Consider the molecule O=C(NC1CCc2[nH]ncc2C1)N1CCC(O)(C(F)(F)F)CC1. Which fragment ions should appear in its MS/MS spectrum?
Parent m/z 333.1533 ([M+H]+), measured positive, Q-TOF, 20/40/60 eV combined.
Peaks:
Intense, >30% at m/z 333.1539; 196.0590; 121.0770; 170.0798.
Moderate, 5-30% at m/z 164.0831; 152.0692; 132.0631; 138.1034; 94.0662; 115.0366; 135.0427.
Faint, <5% at m/z 105.0510.
Collision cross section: 179.7
